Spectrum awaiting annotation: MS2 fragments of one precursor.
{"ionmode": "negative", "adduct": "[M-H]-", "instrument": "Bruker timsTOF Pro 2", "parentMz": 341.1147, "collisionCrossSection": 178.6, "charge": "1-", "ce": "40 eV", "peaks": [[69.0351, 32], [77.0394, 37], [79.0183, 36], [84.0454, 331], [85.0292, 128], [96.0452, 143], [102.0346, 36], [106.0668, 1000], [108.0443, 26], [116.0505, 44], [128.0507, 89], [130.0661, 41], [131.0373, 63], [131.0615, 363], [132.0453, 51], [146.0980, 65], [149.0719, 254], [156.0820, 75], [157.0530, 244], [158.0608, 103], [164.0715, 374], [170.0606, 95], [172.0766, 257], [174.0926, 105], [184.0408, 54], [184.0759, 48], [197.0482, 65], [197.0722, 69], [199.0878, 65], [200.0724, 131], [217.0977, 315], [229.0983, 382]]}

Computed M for [M-H]-: 341.1147 + 1.0073 = 342.1220
77 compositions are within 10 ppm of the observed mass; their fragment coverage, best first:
C18H18N2O5 +1.2 ppm, 100%
C16H20F2N2O2S +1.8 ppm, 100%
C19H14N6O -2.7 ppm, 100%
C12H19N6O4P +4.2 ppm, 100%
C11H18N8O3S -0.8 ppm, 99%
C18H18N2O5 and C19H14N6O explain the fragments about equally well. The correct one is C18H18N2O5 (+1.2 ppm, RDBE 11).
Which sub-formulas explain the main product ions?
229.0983 C13H13N2O2-, loss of C5H4O3
217.0977 C12H13N2O2-, loss of C6H4O3
172.0766 C11H10NO-, loss of C7H7NO4
164.0715 C9H10NO2-, loss of C9H7NO3
131.0615 C8H7N2-, loss of C10H10O5
106.0668 C7H8N-, loss of C11H9NO5
84.0454 C4H6NO-, loss of C14H11NO4
Rough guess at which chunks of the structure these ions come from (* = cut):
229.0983 *CNC(=O)c1ccccc1N(C)C(=O)C1CC1
217.0977 *NC(=O)c1ccccc1N(C)C(=O)C1CC1
172.0766 *c1ccccc1N(C)C(=O)C1CC1
164.0715 *C(=O)c1ccccc1N(C)C(*)=O
Answer: 5-({[2-(N-methylcyclopropaneamido)phenyl]formamido}methyl)furan-2-carboxylic acid; C18H18N2O5; CN(C(=O)C1CC1)c1ccccc1C(=O)NCc1ccc(C(=O)O)o1
